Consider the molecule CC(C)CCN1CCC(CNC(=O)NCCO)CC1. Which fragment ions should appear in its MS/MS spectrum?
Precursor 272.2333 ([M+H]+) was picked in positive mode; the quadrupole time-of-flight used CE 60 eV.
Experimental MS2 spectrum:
LOW ABUNDANCE, up to 5%:
81.070 [C6H9+] 82.066 [C5H8N+] 84.081 [C5H10N+] 94.065 [C6H8N+] 110.097 [C7H12N+] 211.181 [C12H23N2O+]
LESS ABUNDANT, 5 to 30%:
79.054 [C6H7+] 96.082 [C6H10N+] 112.113 [C7H14N+] 141.103 [C7H13N2O+] 168.176 [C11H22N+]
ABUNDANT, over 30%:
98.097 [C6H12N+]
CCS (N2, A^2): 168.1
